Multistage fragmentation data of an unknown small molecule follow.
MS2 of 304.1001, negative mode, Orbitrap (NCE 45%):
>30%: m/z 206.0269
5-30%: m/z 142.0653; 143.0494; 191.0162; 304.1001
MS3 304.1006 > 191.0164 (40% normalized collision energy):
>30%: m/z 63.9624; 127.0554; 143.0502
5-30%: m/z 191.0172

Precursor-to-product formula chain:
C16H18NO3S- -(C6H11NO)-> C10H7O2S-
The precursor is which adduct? [M-H]-
Anyone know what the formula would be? C16H19NO3S
Annotation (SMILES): c1cccc2ccc(S(=O)(=O)NCC3(O)CCCC3)cc12
